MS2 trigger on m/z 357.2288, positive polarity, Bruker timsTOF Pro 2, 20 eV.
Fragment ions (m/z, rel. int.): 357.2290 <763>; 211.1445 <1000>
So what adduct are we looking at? [M+H]+. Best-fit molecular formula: C20H28N4O2. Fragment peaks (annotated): 211.1445 C11H19N2O2+. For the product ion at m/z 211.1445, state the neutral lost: C9H10N2. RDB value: 9. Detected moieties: amide, tertiary amine, benzene ring, piperidine, morpholine, imidazole. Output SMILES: Cn1c(CCN2CCCC(C(=O)N3CCOCC3)C2)nc2ccccc21.
